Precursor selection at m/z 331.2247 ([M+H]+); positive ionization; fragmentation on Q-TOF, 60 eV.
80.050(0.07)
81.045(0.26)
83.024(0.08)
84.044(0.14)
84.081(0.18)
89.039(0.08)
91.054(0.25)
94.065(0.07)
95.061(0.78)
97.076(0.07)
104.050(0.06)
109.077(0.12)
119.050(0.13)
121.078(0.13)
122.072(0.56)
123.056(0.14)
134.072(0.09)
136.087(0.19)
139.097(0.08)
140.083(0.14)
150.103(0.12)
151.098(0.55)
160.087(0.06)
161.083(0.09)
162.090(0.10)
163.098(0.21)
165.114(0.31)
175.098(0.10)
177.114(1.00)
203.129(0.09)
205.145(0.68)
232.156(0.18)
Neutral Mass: 330.2168
Formula: C17H26N6O
Fragments: 205.145 C11H17N4+; 177.114 C9H13N4+; 151.098 C7H11N4+; 122.072 C6H8N3+; 95.061 C5H7N2+
Rdbe: 8
Smiles: Cc1cc(N2CCCC(c3nc(C)no3)C2)nc(N(C)C(C)C)n1
